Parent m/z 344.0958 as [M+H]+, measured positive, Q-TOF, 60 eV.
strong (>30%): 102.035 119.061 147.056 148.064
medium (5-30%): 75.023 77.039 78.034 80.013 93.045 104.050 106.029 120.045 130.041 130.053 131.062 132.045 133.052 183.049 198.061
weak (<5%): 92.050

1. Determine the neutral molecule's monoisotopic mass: 343.0881
2. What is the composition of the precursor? C16H12F2N5O2+
3. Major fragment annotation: 183.049 C7H5F2N4+; 77.039 C6H5+; 75.023 C6H3+
4. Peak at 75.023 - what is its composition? C6H3+
5. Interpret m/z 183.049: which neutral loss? C9H7NO2
6. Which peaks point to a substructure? 77.039 = phenyl
7. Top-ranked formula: C16H11F2N5O2
8. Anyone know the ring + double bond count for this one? 13
9. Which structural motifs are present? nitrile; benzene ring
10. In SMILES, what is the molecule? N#Cc1ccccc1OCc1nnnn1-c1ccc(OC(F)F)cc1
11. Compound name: 2-({1-[4-(difluoromethoxy)phenyl]-1H-1,2,3,4-tetrazol-5-yl}methoxy)benzonitrile
